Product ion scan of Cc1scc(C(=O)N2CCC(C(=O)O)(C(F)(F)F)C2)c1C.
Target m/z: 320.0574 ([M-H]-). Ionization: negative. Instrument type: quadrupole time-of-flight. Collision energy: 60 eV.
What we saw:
188.0176 = 100
136.0233 = 70
109.0254 = 69
98.0411 = 54
68.9958 = 44
109.0287 = 42
161.0426 = 42
190.0352 = 36
187.0181 = 30
170.0404 = 16
168.0400 = 15
111.0285 = 14
178.0326 = 14
137.0064 = 14
169.0548 = 13
188.0483 = 13
Collision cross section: 185.6
